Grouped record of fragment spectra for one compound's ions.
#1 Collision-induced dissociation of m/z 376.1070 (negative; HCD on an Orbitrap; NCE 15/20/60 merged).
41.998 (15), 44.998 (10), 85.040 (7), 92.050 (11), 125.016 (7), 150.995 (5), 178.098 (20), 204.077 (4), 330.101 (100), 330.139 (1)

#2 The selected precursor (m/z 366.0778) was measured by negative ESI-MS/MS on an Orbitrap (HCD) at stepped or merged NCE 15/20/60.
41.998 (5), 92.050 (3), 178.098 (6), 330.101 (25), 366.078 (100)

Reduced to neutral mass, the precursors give 331.1088 from 376.1070 as [M+HCOO]-, 331.1084 from 366.0778 as [M+Cl]-.
1. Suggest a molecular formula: C17H18ClN3O2
2. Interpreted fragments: from the [M+HCOO]- precursor, 330.101 C17H17ClN3O2-; 178.098 C9H12N3O-; 92.050 C6H6N-; 85.040 C3H5N2O-; 41.998 CNO-
3. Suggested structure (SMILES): Cc1ccc(C(=O)NCCNC(=O)Cc2ccc(Cl)cc2)cn1
